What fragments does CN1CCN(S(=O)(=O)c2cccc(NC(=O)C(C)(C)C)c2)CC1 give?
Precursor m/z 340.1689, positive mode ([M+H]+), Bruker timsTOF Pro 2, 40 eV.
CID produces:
peak;MZ;rel. int.
1;70.0656;126
2;84.0684;40
3;97.0759;28
4;99.0922;830
5;100.0999;999
6;176.1079;48
7;340.1689;224
CCS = 177.3
